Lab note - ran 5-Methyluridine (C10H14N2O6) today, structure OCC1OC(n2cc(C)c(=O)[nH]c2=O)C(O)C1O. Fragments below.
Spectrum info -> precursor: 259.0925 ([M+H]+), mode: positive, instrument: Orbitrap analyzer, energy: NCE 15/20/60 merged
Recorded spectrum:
54.0336	26
55.0176	25
56.0491	26
57.0332	38
73.0284	23
82.0283	24
84.0440	61
109.0393	59
110.0232	183
127.0501	999
133.0494	22
